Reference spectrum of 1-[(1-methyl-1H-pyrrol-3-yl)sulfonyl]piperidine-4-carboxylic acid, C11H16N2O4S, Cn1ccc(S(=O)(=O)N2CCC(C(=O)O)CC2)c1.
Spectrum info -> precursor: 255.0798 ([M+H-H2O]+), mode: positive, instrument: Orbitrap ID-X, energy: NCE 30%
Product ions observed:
above 30% of base peak: m/z 79.0208 144.0110
5-30%: m/z 82.0647 96.0440
below 5%: m/z 63.9975 71.0489 [C4H7O+] 129.1021
